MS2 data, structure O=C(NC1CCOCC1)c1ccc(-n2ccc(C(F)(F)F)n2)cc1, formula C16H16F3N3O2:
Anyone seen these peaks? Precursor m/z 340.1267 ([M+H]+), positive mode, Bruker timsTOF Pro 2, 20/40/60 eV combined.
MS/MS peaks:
239.0437 / 100 C11H6F3N2O+; 191.0421 / 19 C10H5F2N2+; 211.0483 / 16 C10H6F3N2+; 340.1266 / 5 C16H17F3N3O2+; 116.0498 / 4 C8H6N+; 142.0528 / 4 C9H6N2+; 184.0376 / 4; 164.0309 / 2
Ion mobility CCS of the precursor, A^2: 258.8
